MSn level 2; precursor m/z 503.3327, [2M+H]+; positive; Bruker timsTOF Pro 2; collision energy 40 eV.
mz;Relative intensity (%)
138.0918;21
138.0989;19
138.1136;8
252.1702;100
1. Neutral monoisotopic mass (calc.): 251.1634
2. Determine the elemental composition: C13H21N3O2
3. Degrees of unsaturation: 5
4. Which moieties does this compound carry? amide, lactam, secondary amine, piperidine, piperazine
5. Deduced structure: CC1C(=O)NCCN1C(=O)C1CC12CCNCC2
6. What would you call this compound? 4-{6-azaspiro[2.5]octane-1-carbonyl}-3-methylpiperazin-2-one
